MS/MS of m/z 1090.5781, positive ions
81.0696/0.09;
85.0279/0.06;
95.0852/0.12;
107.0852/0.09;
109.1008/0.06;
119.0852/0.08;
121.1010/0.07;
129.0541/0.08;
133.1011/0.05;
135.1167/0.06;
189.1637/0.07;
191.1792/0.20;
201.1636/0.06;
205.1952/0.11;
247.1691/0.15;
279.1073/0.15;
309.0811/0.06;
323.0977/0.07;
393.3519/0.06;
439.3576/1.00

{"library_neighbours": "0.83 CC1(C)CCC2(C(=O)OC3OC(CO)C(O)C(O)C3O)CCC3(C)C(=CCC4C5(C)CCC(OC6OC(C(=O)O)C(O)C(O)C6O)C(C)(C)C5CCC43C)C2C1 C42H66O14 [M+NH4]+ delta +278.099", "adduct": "[M+NH4]+", "formula": "C53H84O22", "rdbe": "12", "class": "Lipids and lipid-like molecules > Prenol lipids > Terpene glycosides", "smiles": "CC1OC(OC2C(O)COC(OC3C(OC4CCC5(C)C(CCC6(C)C5CC=C5C7CC(C)(C)CCC7(C(=O)OC7OC(CO)C(O)C(O)C7O)CCC56C)C4(C)C)OC(C(=O)O)C(O)C3O)C2O)C(O)C(O)C1O", "instrument": "Orbitrap ID-X", "collision_energy": "NCE 15/20/60 merged"}
